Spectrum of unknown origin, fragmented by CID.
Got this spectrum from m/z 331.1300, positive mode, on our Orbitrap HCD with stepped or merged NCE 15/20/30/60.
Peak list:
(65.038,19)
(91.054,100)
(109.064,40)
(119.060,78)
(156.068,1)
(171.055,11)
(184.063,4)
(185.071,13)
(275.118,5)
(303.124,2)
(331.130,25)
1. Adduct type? [M+H]+
2. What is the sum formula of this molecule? C18H14N6O
3. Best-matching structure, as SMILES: c1ccc(NC(=O)c2nnn(-c3ccc(C)cc3)n2)c2cccnc12
